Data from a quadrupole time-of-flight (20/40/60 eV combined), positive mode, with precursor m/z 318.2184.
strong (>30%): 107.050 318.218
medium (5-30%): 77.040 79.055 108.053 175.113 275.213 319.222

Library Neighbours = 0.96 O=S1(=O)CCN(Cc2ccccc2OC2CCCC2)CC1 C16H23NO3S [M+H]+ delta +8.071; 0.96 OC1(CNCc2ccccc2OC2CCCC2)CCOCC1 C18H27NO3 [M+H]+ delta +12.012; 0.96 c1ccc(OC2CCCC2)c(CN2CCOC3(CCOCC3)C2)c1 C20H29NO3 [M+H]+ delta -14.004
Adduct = [M+H]+
Neutral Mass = 317.2103
Formula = C18H27N3O2
Diagnostic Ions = 77.040 = phenyl
Smiles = NC(=O)NC1CCN(Cc2ccccc2OC2CCCC2)CC1
Name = (1-{[2-(cyclopentyloxy)phenyl]methyl}piperidin-4-yl)urea
